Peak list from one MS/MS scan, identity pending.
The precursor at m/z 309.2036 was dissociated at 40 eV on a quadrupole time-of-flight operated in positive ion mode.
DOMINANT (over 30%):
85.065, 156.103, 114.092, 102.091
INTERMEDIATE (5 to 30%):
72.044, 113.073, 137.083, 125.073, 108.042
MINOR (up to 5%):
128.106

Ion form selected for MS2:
[M+H]+
So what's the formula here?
C14H24N6O2
Annotation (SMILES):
CC(C)CC(=O)NCCC(=O)NC(C)c1nnnn1C1CC1
